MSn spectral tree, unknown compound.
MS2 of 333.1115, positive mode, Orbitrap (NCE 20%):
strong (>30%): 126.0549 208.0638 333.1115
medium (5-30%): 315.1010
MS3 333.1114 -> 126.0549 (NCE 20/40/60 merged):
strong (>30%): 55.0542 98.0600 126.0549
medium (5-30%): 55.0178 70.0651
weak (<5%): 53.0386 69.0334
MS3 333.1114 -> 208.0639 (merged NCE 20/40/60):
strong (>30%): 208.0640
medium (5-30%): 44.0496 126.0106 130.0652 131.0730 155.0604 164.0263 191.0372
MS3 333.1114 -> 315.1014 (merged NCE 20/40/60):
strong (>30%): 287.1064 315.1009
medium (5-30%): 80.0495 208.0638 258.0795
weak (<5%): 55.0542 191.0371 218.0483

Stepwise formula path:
C16H18ClN4O2+ -(C10H10ClN3)-> C6H8NO2+
C16H18ClN4O2+ -(C6H7NO2)-> C10H11ClN3+
C16H18ClN4O2+ -(H2O)-> C16H16ClN4O+
1. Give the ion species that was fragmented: [M+H]+
2. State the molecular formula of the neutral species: C16H17ClN4O2
3. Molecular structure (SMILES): O=C(Nc1nn(-c2ccc(Cl)cc2)cc1C)C1CCNC(=O)C1
